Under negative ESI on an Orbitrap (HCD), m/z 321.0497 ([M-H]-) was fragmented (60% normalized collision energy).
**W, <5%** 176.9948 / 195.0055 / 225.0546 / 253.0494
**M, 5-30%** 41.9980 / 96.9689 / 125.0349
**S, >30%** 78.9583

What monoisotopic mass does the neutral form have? 322.0566. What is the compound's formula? C10H15N2O8P. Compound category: Nucleosides, nucleotides, and analogues > Pyrimidine nucleotides. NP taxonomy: Carbohydrates > Nucleosides > Pyrimidine nucleos(t)ides. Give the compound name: 5'-Thymidylic acid. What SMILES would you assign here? Cc1cn(C2CC(O)C(COP(=O)(O)O)O2)c(=O)[nH]c1=O.
